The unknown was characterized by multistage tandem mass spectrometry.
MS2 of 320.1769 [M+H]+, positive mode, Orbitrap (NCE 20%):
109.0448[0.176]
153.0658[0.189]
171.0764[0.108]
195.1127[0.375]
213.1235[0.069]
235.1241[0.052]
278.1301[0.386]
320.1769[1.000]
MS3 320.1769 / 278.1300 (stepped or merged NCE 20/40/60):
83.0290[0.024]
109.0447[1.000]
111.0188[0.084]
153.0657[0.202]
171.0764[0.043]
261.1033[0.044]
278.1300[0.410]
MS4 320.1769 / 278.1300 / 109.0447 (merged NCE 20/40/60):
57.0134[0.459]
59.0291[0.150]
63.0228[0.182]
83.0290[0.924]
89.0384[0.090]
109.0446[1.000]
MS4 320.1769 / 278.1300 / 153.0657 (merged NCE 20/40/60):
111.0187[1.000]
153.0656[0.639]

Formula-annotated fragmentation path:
C17H23FN3O2+, minus C3H6 gives C14H17FN3O2+, minus C7H11N3O2 gives C7H6F+
C17H23FN3O2+, minus C3H6 gives C14H17FN3O2+, minus C7H8FN gives C7H9N2O2+
- What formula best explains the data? C17H22FN3O2
- Report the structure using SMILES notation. CCCOc1nn(CCC)cc1C(=O)NCc1ccc(F)cc1
